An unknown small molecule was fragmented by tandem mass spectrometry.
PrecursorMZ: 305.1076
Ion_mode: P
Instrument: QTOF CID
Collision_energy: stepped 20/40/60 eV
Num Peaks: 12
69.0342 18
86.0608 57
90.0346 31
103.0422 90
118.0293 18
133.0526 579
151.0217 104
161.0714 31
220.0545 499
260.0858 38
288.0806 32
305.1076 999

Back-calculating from [M+H]+, 305.1076 - 1.0073 yields a neutral mass of 304.1003 Da.
Of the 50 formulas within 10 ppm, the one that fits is C14H16N4O2S (+3.0 ppm, RDBE 9).
Explaining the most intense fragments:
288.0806 C14H14N3O2S+, loss of ammonia (H3N)
260.0858 C13H14N3OS+, loss of formamide (or NH3 + CO) (CH3NO)
220.0545 C10H10N3OS+, loss of C4H7NO
86.0608 C4H8NO+, loss of C10H9N3OS
Substructures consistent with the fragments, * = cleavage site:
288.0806 *C(=O)C1(C)CN(c2nnc(-c3ccc(OC)cc3)s2)C1
260.0858 *C1(C)CN(c2nnc(-c3ccc(OC)cc3)s2)C1
Answer: C14H16N4O2S, COc1ccc(-c2nnc(N3CC(C)(C(N)=O)C3)s2)cc1
